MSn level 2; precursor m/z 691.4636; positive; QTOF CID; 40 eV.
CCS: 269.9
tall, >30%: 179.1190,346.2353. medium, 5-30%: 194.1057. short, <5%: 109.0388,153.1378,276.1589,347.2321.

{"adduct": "[2M+H]+", "neutral_mass": "345.2277", "formula": "C17H27N7O", "precursor_ion": "C34H55N14O2+", "fragments": "346.2353 C17H28N7O+; 179.1190 C10H15N2O+; 109.0388 C5H5N2O+", "rdbe": "8", "smiles": "C1CC(c2nnc(N)[nH]2)CCN1C(=O)c1cnn(C(CC)CC)c1C"}
